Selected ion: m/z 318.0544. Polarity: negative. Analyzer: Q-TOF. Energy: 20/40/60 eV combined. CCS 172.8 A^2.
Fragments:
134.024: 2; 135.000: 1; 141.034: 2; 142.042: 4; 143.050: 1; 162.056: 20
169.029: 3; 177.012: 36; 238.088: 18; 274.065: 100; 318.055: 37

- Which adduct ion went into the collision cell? [M-H]-
- Theoretical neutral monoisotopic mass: 319.0611
- What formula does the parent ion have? C16H13ClNO4-
- Major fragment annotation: 274.065 C15H13ClNO2-, 238.088 C15H12NO2-, 177.012 C10H6ClO-, 169.029 C11H5O2-, 162.056 C9H8NO2-
- Interpret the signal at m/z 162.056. C9H8NO2-
- What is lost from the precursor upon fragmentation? CO2 (carbon dioxide) to 274.065
- Elemental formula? C16H14ClNO4
- How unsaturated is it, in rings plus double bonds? 10
- Detected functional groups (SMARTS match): carboxylic acid; amide; benzene ring; pyrrolidine; furan; aryl chloride
- In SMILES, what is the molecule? O=C(O)C1CCCN1C(=O)c1ccc(-c2ccccc2Cl)o1
